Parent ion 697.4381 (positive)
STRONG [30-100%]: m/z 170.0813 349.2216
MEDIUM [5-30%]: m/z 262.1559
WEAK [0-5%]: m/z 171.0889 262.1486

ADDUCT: [2M+H]+
FORMULA: C18H28N4O3
FRAGMENTS: 349.2216 C18H29N4O3+, 262.1559 C14H20N3O2+, 170.0813 C8H12NO3+
GROUPS: amide; morpholine; pyrazole
SMILES: O=C(CCC(=O)N1CCOCC1)Nc1cc(CC2CCCCC2)n[nH]1
INSTRUMENT: Bruker timsTOF Pro 2
COLLISION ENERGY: stepped 20/40/60 eV
CCS: 285.8
